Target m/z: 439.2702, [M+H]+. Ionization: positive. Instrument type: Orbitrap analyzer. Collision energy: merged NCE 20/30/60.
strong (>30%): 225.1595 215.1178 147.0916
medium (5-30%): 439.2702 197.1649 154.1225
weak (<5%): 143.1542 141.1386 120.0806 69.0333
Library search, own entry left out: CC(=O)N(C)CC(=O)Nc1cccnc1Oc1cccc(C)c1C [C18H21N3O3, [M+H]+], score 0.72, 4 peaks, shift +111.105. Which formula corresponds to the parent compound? C25H34N4O3. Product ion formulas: 225.1595 C12H21N2O2+, 215.1178 C13H15N2O+, 147.0916 C9H11N2+. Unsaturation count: 11. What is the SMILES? CCCCN1CCN(C(=O)C2CC(=O)N(c3ccc4c(c3)CCN4C(=O)C3CC3)C2)CC1. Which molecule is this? 4-(4-BUTYLPIPERAZINE-1-CARBONYL)-1-(1-CYCLOPROPANECARBONYL-2,3-DIHYDRO-1H-INDOL-5-YL)PYRROLIDIN-2-ONE.
